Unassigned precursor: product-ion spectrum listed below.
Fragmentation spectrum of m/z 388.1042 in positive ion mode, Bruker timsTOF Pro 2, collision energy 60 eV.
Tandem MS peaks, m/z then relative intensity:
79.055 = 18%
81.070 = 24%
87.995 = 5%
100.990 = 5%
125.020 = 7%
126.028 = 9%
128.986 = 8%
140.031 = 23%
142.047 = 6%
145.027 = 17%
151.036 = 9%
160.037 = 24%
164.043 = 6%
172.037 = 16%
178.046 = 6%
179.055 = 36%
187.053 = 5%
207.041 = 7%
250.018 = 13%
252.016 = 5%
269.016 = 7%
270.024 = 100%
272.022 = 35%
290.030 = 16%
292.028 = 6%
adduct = [M+H]+
formula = C17H17ClF3N3O2
smiles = O=c1c(Cl)c(NC2CCC(O)CC2)cnn1-c1cccc(C(F)(F)F)c1
